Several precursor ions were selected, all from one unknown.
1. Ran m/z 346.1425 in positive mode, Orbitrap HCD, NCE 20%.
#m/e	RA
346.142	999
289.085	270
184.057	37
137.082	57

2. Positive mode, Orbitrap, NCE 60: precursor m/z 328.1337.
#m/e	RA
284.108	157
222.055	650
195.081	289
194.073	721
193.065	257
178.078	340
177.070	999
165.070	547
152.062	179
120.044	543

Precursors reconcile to 345.1352 from 346.1425 as [M+H]+; 345.1370 from 328.1337 as [M+H-H2O]+.
1. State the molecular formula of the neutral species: C22H19NO3
2. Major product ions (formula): from the [M+H-H2O]+ precursor, 222.055 C14H8NO2+, 193.065 C14H9O+, 165.070 C13H9+, 152.062 C12H8+, 120.044 C7H6NO+
3. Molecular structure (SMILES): N(C(=O)c1ccccc1C(=O)c1ccccc1)c1ccccc1OCC
